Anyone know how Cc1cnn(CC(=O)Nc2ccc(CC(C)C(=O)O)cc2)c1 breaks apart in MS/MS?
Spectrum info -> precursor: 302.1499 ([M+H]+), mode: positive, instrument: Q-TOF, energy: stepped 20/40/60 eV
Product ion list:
68.050: 4 | 83.061: 3 "C4H7N2+" | 95.061: 100 "C5H7N2+" | 106.066: 5 "C7H8N+" | 118.066: 7 "C8H8N+" | 119.073: 8 "C8H9N+" | 146.060: 3 "C9H8NO+" | 192.103: 17 "C11H14NO2+" |
228.114: 19 "C13H14N3O+" | 256.145: 7 "C15H18N3O+" | 284.140: 6 "C16H18N3O2+" | 302.150: 68 "C16H20N3O3+"
